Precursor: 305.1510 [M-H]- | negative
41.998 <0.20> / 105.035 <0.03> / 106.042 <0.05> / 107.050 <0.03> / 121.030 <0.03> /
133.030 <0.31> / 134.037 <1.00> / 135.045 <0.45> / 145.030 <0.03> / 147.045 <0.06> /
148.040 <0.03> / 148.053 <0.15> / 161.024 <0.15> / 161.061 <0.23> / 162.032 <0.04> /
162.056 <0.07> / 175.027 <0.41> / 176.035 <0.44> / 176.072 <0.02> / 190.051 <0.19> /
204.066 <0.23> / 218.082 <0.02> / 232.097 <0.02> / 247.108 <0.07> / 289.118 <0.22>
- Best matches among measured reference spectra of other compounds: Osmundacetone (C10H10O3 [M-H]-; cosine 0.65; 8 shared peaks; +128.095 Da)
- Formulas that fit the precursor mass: C16H22N2O4 (+1.0 ppm), C14H24F2N2OS (+1.7 ppm), C13H23FN2O5 (-2.7 ppm), C19H21F3 (-4.1 ppm); 12 CHNOPSFCl formulas within 5 ppm
- Give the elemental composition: C16H22N2O4
- Chemical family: Cinnamic acids and derivatives / Hydroxycinnamic acids and derivatives
- SMILES: COc1cc(C=CC(=O)NCCCCNC(C)=O)ccc1O
- Instrument: Orbitrap ID-X
- CE: NCE 60%
